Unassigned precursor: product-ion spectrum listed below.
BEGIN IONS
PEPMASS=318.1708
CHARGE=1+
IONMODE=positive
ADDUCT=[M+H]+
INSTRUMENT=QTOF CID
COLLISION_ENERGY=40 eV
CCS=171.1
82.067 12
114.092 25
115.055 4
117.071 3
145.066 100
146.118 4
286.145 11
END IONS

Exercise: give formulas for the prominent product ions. 286.145 C17H20NO3+; 146.118 C7H16NO2+; 145.066 C10H9O+; 115.055 C9H7+; 114.092 C6H12NO+; 82.067 C5H8N+
Give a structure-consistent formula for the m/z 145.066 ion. C10H9O+
Give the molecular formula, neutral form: C18H23NO4
Best-matching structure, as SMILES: COCC1CC(OC)CN1C(=O)Cc1c(C)oc2ccccc12
